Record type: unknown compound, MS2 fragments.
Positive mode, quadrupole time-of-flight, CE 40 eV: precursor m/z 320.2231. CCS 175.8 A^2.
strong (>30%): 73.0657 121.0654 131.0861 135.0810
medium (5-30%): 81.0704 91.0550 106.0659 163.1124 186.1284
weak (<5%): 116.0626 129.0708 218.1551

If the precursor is [M+H]+, then M = 320.2231 - 1.0073 = 319.2158 Da.
Of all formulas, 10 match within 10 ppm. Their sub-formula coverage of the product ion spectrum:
C19H29NO3 +3.4 ppm, 100%
C17H26FN5 -4.4 ppm, 43%
C12H26FN7O2 +8.2 ppm, 26%
Anyone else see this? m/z 73.0657 fits C4H9O+ from C19H29NO3 but nothing from C17H26FN5.
C19H29NO3 accounts for the largest share of fragment intensity and is selected (+3.4 ppm, RDBE 6).
Observed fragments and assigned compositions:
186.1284 C13H16N+, loss of C6H14O3
163.1124 C11H15O+, loss of C8H15NO2
131.0861 C10H11+, loss of C9H19NO3
129.0708 C10H9+, loss of C9H21NO3
121.0654 C8H9O+, loss of C11H21NO2
106.0659 C7H8N+, loss of C12H22O3
91.0550 C7H7+, loss of C12H23NO3; benzyl/tropylium
81.0704 C6H9+, loss of C13H21NO3
73.0657 C4H9O+, loss of C15H21NO2
For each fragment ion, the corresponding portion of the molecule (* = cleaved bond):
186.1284 *C1CCC(NC(*)c2ccccc2)CC1
163.1124 *C(=O)C(C)(C)C(*)c1ccccc1
131.0861 *C(c1ccccc1)C(*)(C)C
129.0708 *C(c1ccccc1)C(*)(C)C
Name: methyl 3-[(4-methoxycyclohexyl)amino]-2,2-dimethyl-3-phenylpropanoate; Formula: C19H29NO3; SMILES: COC(=O)C(C)(C)C(NC1CCC(OC)CC1)c1ccccc1
